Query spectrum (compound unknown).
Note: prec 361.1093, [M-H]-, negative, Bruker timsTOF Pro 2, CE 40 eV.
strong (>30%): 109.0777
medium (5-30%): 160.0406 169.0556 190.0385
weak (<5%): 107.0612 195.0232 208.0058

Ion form [M-H]-; neutral M computed as 361.1093 + 1.0073 = 362.1166.
Taking C15H18N6O3S from the 115 candidates at 10 ppm (+1.3 ppm error, RDBE 10).
Formulas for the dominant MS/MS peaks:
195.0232 C8H7N2O2S-, loss of C7H10N4O
169.0556 C6H9N4S-, loss of C9H8N2O3
160.0406 C9H6NO2-, loss of C6H11N5OS
109.0777 C6H9N2-, loss of C9H8N4O3S
Parts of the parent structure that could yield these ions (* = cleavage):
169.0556 *Sc1nnnn1C1CCCC1
In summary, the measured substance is Cc1ccc(NC(=O)CSc2nnnn2C2CCCC2)cc1[N+](=O)[O-], of composition C15H18N6O3S.
